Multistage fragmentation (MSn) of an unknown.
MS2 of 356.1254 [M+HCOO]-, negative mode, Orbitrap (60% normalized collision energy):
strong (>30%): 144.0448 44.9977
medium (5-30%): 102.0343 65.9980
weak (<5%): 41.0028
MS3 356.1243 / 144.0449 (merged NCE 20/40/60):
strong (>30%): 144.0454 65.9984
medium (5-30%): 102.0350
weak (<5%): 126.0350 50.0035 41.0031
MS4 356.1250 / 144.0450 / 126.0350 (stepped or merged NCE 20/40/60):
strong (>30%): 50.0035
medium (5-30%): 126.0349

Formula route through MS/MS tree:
C18H18N3O5-, minus C9H12N2O4 gives C9H6NO-, minus H2O gives C9H4N-
Formula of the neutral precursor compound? C17H17N3O3. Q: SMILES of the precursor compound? Cc1noc(C)c1CC(=O)NCc1cc(-c2ccccc2)on1.
